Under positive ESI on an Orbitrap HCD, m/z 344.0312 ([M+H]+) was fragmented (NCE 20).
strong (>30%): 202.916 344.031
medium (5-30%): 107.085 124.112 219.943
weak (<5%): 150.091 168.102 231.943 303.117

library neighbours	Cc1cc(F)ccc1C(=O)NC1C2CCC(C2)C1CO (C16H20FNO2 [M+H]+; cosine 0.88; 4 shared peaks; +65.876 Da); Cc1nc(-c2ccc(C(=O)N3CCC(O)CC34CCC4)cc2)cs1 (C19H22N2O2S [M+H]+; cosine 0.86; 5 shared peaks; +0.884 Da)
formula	C14H18BrNO2S
smiles	Cc1cc(C(=O)N2CCC3(CO)CCCC23)c(Br)s1
